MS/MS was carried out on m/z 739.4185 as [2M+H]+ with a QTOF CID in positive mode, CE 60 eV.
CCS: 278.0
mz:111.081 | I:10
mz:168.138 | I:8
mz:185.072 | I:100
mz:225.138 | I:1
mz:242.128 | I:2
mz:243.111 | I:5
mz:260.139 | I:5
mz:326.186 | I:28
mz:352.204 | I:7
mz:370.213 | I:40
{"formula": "C21H27N3O3", "fragments": "370.213 C21H28N3O3+; 326.186 C19H24N3O2+; 185.072 C11H9N2O+; 168.138 C10H18NO+; 111.081 C7H11O+", "smiles": "Cc1cc(C(=O)N2CC(C)OC3(CCOC(C)C3)C2)ccc1-n1cccn1"}
